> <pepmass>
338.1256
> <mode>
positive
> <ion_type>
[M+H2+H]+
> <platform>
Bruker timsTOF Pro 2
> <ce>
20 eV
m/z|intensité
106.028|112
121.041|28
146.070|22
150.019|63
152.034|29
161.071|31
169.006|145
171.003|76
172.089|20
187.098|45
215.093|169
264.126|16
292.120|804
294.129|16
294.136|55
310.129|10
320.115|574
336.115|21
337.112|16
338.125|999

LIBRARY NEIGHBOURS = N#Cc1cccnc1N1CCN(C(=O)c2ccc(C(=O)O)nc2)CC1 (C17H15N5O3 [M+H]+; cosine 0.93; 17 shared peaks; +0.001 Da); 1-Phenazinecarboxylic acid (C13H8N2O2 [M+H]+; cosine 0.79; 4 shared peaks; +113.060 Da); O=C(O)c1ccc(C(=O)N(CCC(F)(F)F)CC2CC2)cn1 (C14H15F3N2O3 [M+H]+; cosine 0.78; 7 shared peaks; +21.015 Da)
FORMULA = C16H18ClN3O3
FRAGMENTS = 320.115 C16H19ClN3O2+, 294.136 C15H21ClN3O+, 292.120 C15H19ClN3O+, 169.006 C8H6ClO2+, 161.071 C9H9N2O+, 106.028 C6H4NO+
SMILES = Cc1noc(C2CCCN(Cc3cc(Cl)c4c(c3)OCO4)C2)n1
